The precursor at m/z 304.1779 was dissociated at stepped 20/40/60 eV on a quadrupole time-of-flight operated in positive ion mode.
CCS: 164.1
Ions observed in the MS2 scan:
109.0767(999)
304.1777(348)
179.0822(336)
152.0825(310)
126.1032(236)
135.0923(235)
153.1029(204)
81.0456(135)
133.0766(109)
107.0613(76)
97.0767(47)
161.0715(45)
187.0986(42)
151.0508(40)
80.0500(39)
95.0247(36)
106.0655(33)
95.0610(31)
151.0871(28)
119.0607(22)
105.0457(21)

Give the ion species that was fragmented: [M+H]+. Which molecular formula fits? C15H21N5O2. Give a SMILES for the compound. Cc1cc(CNC(=O)C2CCCOC2c2ccn[nH]2)n(C)n1.
